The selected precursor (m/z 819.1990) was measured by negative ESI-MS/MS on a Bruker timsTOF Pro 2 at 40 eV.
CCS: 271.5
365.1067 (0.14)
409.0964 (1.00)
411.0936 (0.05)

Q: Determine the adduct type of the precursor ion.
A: [2M-H]-
Q: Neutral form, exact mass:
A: 410.1033
Q: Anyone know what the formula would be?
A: C22H19ClN2O4
Q: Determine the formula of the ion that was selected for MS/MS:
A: C44H37Cl2N4O8-
Q: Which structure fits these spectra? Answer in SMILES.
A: c1ccc(COc2cccc(C(=O)NC(Cc3cccc(Cl)c3)C(=O)O)c2)cn1
